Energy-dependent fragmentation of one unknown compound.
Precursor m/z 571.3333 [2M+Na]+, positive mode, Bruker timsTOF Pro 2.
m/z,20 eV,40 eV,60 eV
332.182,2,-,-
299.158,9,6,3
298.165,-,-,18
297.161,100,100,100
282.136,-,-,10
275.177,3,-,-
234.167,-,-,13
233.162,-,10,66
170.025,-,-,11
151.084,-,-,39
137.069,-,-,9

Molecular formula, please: C13H26N2O2S. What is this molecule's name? 1-(2-cyclohexylethyl)-3-(1-methanesulfinylpropan-2-yl)urea. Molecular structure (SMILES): CC(CS(C)=O)NC(=O)NCCC1CCCCC1.
